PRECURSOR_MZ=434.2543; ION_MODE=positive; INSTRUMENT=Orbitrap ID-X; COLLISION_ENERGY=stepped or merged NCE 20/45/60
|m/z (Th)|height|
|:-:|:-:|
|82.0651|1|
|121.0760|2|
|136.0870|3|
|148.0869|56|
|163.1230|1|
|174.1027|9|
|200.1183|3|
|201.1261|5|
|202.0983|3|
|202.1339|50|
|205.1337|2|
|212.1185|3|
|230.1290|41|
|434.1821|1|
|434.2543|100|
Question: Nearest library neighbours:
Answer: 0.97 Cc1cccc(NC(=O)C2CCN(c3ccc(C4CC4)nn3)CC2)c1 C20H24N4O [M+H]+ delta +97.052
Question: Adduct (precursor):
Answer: [M+H]+
Question: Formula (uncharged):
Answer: C25H31N5O2
Question: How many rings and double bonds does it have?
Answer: 13
Question: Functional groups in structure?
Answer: amide, ketone, aniline nitrogen, benzene ring, piperidine, piperazine
Question: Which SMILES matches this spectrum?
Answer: c1cc(C(C)=O)ccc1N1CCN(C(=O)C2CCN(c3cc4c(nn3)CCC4)CC2)CC1
Question: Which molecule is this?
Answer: 1-{4-[4-(1-{5H,6H,7H-cyclopenta[c]pyridazin-3-yl}piperidine-4-carbonyl)piperazin-1-yl]phenyl}ethan-1-one
